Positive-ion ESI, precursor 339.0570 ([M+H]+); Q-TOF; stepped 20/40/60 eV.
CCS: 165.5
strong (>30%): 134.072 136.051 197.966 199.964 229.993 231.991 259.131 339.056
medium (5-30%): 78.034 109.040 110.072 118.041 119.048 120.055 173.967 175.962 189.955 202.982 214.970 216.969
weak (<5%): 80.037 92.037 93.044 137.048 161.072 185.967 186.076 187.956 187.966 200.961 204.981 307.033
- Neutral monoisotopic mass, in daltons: 338.0491
- Formula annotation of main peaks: 259.131 C12H15N6O+, 229.993 C7H9BrN3O+, 197.966 C6H5BrN3+, 173.967 C4H5BrN3+, 136.051 C6H6N3O+, 134.072 C7H8N3+, 120.055 C6H6N3+, 118.041 C6H4N3+
- Which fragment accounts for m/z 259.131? C12H15N6O+
- Which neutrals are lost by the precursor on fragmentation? BrH (hydrogen bromide) to 259.131
- Formula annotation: C12H15BrN6O
- What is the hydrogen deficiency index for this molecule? 8
- Detected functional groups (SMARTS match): methoxy, aniline nitrogen, pyrrolidine, pyrimidine, aryl bromide
- Putative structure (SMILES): COC1CC(c2nc(C)n[nH]2)N(c2ncncc2Br)C1
- Common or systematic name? 5-bromo-4-[(2S,4R)-4-methoxy-2-(3-methyl-1H-1,2,4-triazol-5-yl)pyrrolidin-1-yl]pyrimidine
